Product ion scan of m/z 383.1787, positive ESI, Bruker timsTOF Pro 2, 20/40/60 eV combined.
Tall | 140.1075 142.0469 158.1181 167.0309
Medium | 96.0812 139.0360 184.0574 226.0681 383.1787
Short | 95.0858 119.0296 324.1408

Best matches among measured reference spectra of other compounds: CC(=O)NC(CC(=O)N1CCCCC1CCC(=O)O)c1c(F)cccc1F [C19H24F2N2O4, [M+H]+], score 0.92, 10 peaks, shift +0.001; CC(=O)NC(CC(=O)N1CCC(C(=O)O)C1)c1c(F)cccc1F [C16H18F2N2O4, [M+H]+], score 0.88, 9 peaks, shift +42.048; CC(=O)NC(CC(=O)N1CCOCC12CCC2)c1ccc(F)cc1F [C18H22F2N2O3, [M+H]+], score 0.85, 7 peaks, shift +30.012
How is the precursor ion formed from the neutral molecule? [M+H]+
Molecular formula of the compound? C19H24F2N2O4
Number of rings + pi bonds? 8
Annotation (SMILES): CC(=O)NC(CC(=O)N1CCCC(CCC(=O)O)C1)c1c(F)cccc1F
